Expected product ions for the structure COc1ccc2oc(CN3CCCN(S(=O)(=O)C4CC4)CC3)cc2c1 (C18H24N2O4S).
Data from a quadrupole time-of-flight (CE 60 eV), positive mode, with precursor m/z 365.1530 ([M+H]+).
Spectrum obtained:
161.061,1.00;146.037,0.38;131.050,0.03;118.042,0.63;103.055,0.03;90.047,0.04;89.039,0.04
CCS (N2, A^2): 186.3
